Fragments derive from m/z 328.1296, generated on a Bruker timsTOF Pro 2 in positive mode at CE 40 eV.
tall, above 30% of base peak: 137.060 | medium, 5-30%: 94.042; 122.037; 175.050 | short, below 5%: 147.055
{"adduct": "[M+H]+", "formula": "C17H17N3O4", "smiles": "COc1ccc(CNC(=O)c2ccc3c(c2)[nH]c(=O)n3C)cc1O", "name": "N-[(3-hydroxy-4-methoxyphenyl)methyl]-1-methyl-2-oxo-2,3-dihydro-1H-1,3-benzodiazole-5-carboxamide"}
